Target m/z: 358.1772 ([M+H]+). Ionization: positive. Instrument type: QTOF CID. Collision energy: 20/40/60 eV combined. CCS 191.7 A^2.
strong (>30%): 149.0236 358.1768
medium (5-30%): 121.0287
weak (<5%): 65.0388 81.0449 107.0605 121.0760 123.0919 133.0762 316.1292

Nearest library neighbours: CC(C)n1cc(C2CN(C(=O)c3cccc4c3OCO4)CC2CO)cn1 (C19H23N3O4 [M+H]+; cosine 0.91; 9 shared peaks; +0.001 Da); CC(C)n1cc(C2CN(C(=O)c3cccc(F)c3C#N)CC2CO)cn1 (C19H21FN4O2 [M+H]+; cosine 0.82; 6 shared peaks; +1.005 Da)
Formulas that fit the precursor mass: C13H29Cl2N5O2 (+0.3 ppm), C19H23N3O4 (+3.0 ppm), C13H25F2N3O6 (-3.4 ppm), C17H25F2N3OS (+3.6 ppm), C13H28ClN3O6 (+9.1 ppm); 53 CHNOPSFCl formulas within 10 ppm
Give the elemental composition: C19H23N3O4
Suggested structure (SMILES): CC(C)n1cc(C2CN(C(=O)c3ccc4c(c3)OCO4)CC2CO)cn1
